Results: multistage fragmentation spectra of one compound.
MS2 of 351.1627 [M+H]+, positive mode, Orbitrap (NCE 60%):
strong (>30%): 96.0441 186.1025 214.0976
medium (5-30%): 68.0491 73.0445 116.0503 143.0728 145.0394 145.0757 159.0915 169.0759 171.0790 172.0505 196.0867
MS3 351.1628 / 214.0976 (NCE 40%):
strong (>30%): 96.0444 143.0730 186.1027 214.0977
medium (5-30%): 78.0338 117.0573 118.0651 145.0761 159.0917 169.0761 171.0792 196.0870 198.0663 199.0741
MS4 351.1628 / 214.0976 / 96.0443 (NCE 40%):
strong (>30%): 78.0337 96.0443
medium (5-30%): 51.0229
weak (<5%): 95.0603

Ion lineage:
C17H21F2N4O2+, minus C5H9F2NO gives C12H12N3O+, minus C7H6N2 gives C5H6NO+
Identify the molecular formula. C17H20F2N4O2
Annotated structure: CC(C)c1c(C(=O)N2CCC(OC(F)F)C2)cnn1-c1ccccn1
